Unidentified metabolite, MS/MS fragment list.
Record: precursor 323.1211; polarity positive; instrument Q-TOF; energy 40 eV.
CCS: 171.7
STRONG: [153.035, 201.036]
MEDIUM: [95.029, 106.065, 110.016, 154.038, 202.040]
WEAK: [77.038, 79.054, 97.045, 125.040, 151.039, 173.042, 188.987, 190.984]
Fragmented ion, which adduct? [M+H]+
Neutral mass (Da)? 322.1129
Determine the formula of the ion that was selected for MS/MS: C16H17F2N2O3+
Formula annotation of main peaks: 201.036 C9H7F2O3+, 153.035 C8H6FO2+, 106.065 C7H8N+
Neutral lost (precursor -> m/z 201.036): C7H10N2
Characteristic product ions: 77.038 = phenyl
Determine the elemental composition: C16H16F2N2O3
Rings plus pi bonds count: 9
What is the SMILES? COc1ccc(C(=O)NCc2cccc(C)n2)c(OC(F)F)c1
